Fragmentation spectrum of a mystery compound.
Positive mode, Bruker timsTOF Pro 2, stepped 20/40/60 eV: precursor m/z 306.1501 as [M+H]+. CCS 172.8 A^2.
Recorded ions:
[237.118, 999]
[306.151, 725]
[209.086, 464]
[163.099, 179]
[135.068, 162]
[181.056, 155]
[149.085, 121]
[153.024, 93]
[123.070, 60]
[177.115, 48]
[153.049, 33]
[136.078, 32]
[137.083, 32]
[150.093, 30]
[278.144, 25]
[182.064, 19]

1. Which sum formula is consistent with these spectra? C13H19N7S
2. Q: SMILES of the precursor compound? c1c(NCCCn2ccnn2)ncnc1N1CCSCC1
